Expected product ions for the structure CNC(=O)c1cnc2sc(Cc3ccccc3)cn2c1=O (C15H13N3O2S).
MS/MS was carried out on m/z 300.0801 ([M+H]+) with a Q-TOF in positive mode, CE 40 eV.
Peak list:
201.049(1.00)
147.027(0.38)
269.038(0.31)
203.046(0.07)
174.038(0.05)
130.065(0.05)
149.023(0.02)
271.036(0.02)
Ion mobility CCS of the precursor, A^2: 167.1
